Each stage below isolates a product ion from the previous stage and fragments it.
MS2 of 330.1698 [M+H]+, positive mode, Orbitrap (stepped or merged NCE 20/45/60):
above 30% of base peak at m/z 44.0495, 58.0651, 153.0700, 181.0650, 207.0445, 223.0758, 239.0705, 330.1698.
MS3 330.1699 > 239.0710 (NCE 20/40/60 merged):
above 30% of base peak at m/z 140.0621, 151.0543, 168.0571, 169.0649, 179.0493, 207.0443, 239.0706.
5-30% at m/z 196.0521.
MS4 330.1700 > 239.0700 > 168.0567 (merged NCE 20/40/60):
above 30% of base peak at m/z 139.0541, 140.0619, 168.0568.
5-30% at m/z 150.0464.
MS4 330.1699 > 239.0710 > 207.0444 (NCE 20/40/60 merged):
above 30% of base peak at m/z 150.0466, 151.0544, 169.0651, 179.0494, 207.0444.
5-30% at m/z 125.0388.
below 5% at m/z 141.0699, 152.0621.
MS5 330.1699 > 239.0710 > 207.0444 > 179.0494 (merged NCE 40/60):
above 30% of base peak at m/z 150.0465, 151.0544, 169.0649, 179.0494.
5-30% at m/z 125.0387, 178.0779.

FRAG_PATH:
C19H24NO4+ -(C4H13NO)-> C15H11O3+ -(C3H3O2)-> C12H8O+
C19H24NO4+ -(C4H13NO)-> C15H11O3+ -(CH4O)-> C14H7O2+ -(CO)-> C13H7O+
1. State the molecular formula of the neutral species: C19H23NO4
2. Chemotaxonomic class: Alkaloids and derivatives > Morphinans
3. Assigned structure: COC1=CC2C3Cc4ccc(OC)c(O)c4C2(CCN3C)CC1=O
4. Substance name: Sinomenine
